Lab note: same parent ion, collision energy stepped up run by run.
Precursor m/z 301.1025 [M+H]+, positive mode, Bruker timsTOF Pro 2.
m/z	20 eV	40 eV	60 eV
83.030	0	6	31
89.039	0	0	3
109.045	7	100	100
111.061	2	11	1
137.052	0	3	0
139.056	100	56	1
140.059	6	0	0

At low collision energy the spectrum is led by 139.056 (C8H8FO+); at high energy, 109.045 (C7H6F+) takes over.
Question: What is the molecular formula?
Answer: C13H17FN2O3S
Question: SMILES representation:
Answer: CCNC(=O)NC(=O)CSCc1cc(F)ccc1OC
